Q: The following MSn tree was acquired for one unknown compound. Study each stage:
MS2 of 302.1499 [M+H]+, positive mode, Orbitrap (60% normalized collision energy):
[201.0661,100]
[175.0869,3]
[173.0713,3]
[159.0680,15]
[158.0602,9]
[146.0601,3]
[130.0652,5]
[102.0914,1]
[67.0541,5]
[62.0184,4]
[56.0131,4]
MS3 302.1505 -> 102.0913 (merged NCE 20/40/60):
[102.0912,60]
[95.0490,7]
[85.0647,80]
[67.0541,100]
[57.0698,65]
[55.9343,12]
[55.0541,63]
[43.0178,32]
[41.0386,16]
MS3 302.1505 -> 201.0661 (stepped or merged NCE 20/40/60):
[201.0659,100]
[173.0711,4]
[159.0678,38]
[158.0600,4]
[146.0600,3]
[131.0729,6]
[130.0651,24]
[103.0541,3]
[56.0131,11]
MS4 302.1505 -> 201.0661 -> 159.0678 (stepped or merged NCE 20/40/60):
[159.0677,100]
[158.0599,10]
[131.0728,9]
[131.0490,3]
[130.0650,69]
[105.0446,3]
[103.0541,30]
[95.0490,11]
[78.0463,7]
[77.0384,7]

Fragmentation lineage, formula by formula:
C16H20N3O3+ -(C11H8N2O2)-> C5H12NO+
C16H20N3O3+ -(C5H11NO)-> C11H9N2O2+ -(CNO)-> C10H9NO+
{"formula": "C16H19N3O3", "smiles": "O=C(NCc1cncc(-c2ccoc2)c1)NC1CCOCC1"}
